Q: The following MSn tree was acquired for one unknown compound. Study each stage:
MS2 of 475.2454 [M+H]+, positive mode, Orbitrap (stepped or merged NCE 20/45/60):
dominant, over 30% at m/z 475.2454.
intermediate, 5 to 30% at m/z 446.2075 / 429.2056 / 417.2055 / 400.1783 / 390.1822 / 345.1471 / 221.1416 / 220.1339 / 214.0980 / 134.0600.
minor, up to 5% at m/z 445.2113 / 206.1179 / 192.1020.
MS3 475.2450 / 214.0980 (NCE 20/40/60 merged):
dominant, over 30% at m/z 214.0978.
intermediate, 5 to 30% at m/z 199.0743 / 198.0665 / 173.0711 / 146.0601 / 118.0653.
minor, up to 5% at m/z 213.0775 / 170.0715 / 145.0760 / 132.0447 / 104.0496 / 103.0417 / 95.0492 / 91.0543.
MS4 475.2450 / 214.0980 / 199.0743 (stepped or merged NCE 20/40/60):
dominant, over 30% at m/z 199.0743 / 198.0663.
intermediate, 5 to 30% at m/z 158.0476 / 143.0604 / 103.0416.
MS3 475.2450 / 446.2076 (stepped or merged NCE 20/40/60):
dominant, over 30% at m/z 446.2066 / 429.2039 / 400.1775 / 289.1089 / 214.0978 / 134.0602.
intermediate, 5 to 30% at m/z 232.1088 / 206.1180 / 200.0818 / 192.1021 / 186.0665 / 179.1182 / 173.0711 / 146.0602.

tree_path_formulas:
C26H31N6O3+, minus C14H19N3O2 gives C12H12N3O+, minus CH3 gives C11H9N3O+
C26H31N6O3+, minus C2H5 gives C24H26N6O3+
Formula: C26H30N6O3
Smiles: CCOc1cc(N2CCC(O)CC2)ccc1Nc1ncc2c(n1)N(C)c1ccccc1C(=O)N2C
Name: XMD8-92
